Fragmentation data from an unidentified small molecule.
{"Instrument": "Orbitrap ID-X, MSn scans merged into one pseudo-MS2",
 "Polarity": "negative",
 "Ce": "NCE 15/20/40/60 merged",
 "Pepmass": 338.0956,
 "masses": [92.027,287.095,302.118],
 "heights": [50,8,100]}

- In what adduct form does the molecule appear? [M+Cl]-
- Proposed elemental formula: C20H17NO2
- SMILES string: c1(NC(=O)c2cccc(OC)c2)cccc(-c2ccccc2)c1
